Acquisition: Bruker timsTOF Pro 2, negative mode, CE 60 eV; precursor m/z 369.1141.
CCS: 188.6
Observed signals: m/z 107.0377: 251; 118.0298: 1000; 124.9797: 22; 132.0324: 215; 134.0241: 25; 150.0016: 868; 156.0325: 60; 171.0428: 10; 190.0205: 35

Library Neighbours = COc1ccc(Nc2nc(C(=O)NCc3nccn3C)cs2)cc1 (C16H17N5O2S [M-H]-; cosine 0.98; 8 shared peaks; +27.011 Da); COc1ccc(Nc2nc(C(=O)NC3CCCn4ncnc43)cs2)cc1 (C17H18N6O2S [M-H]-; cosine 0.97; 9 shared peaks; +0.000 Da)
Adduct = [M-H]-
Formula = C17H18N6O2S
Smiles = COc1ccc(Nc2nc(C(=O)NCc3nncn3C3CC3)cs2)cc1
